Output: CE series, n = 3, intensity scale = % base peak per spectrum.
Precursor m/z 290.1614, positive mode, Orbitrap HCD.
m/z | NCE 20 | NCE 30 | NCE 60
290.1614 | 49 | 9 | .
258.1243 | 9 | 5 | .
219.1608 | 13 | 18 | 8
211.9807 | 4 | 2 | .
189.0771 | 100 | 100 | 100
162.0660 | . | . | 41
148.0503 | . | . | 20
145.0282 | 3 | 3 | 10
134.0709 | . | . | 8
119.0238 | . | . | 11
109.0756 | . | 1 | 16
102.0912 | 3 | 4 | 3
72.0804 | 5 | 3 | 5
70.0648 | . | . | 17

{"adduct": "[M+H]+", "fragments": "189.0771 C9H9N4O+, 148.0503 C7H6N3O+, 109.0756 C6H9N2+, 70.0648 C4H8N+", "formula": "C14H19N5O2", "smiles": "COCCN1CCN(c2nccc3c(=O)[nH]cnc23)CC1"}
